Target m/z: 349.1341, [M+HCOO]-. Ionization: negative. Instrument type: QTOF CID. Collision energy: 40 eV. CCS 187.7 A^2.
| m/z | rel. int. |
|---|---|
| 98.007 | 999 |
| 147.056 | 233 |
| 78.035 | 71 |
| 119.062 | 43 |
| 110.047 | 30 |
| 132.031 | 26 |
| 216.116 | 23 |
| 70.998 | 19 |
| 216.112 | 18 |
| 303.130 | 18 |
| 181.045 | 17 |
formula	C15H20N4OS
smiles	CCC(NC(=O)NC(C)c1ccncc1)c1nc(C)cs1
